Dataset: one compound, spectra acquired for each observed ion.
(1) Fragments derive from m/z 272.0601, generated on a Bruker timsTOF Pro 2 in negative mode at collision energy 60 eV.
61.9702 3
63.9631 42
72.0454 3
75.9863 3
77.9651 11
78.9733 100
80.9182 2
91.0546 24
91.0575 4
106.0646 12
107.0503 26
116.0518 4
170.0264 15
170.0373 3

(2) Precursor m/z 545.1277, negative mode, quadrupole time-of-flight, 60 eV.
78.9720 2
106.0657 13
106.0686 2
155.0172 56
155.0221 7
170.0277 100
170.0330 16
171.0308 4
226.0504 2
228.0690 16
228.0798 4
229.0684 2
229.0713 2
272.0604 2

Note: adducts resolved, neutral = 273.0674 from 272.0601 as [M-H]-; 273.0675 from 545.1277 as [2M-H]-.
Formula	C11H15NO5S
Fragments	from the [M-H]- precursor, 107.0503 C7H7O-; 91.0546 C7H7-; 78.9733 HNO2S-; 77.9651 NO2S-; 63.9631 O2S-
Smiles	Cc1ccc(C(=O)O)cc1S(=O)(=O)NCC(C)O
